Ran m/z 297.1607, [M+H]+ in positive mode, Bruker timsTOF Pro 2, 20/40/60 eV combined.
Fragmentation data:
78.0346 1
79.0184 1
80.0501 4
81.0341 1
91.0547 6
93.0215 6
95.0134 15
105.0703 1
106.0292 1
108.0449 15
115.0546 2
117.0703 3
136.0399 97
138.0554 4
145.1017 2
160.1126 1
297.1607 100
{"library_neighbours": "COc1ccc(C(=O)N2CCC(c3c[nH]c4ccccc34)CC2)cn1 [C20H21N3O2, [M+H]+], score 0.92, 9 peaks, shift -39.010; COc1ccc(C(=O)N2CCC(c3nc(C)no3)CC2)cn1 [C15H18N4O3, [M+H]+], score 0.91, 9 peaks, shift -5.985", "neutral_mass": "296.1525", "candidate_formulas": "C9H22FN6O2P (+2.8 ppm), C18H20N2O2 (+3.2 ppm), C8H18F2N8O2 (+4.5 ppm), C13H26FO4P (-6.2 ppm), C15H24N2O2S (-8.2 ppm); 24 CHNOPSFCl formulas within 10 ppm", "formula": "C18H20N2O2", "diagnostic_ions": "91.0547 = benzyl/tropylium", "rdbe": "10", "smiles": "COc1ccc(C(=O)N2CCC(c3ccccc3)CC2)cn1"}
